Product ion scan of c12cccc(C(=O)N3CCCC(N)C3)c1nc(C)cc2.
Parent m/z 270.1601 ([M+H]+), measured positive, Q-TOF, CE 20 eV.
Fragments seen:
  peak 270.1606 I=100
  peak 170.0605 I=98
  peak 187.0874 I=15
  peak 252.1504 I=8
  peak 84.0811 I=6
  peak 253.1382 I=5
